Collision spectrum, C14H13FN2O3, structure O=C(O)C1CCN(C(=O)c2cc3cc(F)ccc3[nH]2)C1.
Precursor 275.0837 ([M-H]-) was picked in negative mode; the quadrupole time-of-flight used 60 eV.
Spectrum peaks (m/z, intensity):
strong (>30%): 134.041 [C8H5FN-] 114.035 [C8H4N-]
weak (<5%): 159.036 [C9H4FN2-] 133.034 [C8H4FN-]
